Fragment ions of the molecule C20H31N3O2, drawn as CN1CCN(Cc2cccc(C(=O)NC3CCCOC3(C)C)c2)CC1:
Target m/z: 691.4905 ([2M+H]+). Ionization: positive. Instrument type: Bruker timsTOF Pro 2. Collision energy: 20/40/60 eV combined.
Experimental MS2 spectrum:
DOMINANT: m/z 346.249
INTERMEDIATE: m/z 246.151 / 234.160 / 299.120
